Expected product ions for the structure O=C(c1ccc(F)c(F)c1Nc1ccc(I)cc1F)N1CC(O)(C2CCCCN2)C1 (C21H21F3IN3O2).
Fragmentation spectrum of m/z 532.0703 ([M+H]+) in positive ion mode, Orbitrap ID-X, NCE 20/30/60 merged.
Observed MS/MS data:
56.0493 <9> [C3H6N+] / 84.0804 <76> [C5H10N+] / 112.1118 <9> [C7H14N+] / 122.0962 <13> [C8H12N+] / 139.1227 <8> [C8H15N2+] / 140.1068 <19> [C8H14NO+] / 249.0398 <100> [C13H6F3NO+] / 532.0716 <6> [C21H22F3IN3O2+]
